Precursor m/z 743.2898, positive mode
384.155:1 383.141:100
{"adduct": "[2M+Na]+", "formula": "C19H24N2O3S", "instrument": "Bruker timsTOF Pro 2", "collision_energy": "20/40/60 eV combined", "ccs": "281.8"}
